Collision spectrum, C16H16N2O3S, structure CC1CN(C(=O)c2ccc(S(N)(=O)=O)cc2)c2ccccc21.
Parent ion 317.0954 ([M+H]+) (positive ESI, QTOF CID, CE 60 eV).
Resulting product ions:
75.0226 | 100; 121.0289 | 37; 93.0335 | 31; 138.9853 | 30; 120.0447 | 28; 74.0155 | 15; 184.0065 | 15; 92.0502 | 14
